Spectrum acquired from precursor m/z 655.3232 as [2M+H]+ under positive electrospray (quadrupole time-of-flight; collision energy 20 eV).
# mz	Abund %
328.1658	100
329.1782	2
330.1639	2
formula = C18H21N3O3
fragments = 328.1658 C18H22N3O3+
